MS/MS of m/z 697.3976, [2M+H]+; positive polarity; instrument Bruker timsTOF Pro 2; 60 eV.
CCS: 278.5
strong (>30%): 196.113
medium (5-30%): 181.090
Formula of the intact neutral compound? C21H24N4O. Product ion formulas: 196.113 C14H14N+, 181.090 C13H11N+. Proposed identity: N-[(3,5-dimethylphenyl)(pyridin-3-yl)methyl]-N-ethyl-1-methyl-1H-imidazole-4-carboxamide. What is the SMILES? CCN(C(=O)c1cn(C)cn1)C(c1cccnc1)c1cc(C)cc(C)c1.
